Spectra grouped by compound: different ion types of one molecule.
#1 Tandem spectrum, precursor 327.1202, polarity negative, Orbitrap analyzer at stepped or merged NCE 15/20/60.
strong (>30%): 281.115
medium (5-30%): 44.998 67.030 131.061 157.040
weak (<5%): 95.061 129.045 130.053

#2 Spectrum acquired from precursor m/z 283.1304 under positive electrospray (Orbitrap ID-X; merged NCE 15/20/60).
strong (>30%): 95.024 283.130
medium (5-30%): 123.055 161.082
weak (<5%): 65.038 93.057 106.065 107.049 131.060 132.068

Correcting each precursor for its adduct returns 282.1220 from 327.1202 as [M+HCOO]-, 282.1231 from 283.1304 as [M+H]+.
Q: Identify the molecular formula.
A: C14H14N6O
Q: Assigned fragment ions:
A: from the [M+H]+ precursor, 161.082 C8H9N4+, 123.055 C6H7N2O+, 95.024 C4H3N2O+
Q: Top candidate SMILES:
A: CCn1cc(C(=O)Nc2ccc(-n3ccnn3)cc2)cn1
Q: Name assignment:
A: 1-ethyl-N-[4-(1H-1,2,3-triazol-1-yl)phenyl]-1H-pyrazole-4-carboxamide
